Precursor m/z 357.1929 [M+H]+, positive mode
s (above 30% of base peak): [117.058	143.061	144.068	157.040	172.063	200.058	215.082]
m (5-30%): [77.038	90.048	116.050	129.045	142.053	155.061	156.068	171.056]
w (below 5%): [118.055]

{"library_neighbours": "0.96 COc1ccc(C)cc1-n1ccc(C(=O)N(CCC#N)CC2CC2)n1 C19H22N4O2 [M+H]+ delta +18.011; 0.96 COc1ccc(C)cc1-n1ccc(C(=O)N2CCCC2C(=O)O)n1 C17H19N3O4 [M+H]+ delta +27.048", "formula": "C19H24N4O3", "fragments": "200.058 C11H8N2O2+; 172.063 C10H8N2O+; 143.061 C9H7N2+", "smiles": "COc1ccc(C)cc1-n1ccc(C(=O)N2CC(C(N)=O)CCC2C)n1", "name": "1-[1-(2-methoxy-5-methylphenyl)-1H-pyrazole-3-carbonyl]-6-methylpiperidine-3-carboxamide", "instrument": "Bruker timsTOF Pro 2", "collision_energy": "60 eV", "ccs": "185.1"}
